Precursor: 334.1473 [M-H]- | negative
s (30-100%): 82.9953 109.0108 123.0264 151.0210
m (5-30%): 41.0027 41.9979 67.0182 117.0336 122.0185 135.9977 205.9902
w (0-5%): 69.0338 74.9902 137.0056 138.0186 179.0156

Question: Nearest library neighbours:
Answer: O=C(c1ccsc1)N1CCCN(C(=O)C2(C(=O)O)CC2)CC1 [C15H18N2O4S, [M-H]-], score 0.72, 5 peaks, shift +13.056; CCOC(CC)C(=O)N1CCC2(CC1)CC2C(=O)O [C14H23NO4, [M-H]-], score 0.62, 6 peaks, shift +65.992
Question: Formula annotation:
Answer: C18H25NO3S
Question: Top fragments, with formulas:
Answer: 123.0264 C7H7S-; 109.0108 C6H5S-; 82.9953 C4H3S-
Question: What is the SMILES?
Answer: CCCCC(CC)CN1C(=O)C(O)=C(C(C)=O)C1c1cccs1
Question: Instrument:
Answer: Orbitrap ID-X
Question: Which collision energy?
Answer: NCE 60%
